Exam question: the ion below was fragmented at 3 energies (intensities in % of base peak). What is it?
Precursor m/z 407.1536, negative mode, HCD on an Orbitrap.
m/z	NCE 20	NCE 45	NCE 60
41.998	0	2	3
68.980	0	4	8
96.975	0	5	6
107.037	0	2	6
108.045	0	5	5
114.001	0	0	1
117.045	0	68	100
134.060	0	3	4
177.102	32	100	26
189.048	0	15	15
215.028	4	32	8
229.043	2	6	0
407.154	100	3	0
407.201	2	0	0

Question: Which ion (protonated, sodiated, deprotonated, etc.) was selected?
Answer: [M-H]-
Question: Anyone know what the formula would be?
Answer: C22H24N4O2S
Question: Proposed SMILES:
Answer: COc1ccccc1N1CCN(C(=O)Cc2csc(Nc3ccccc3)n2)CC1
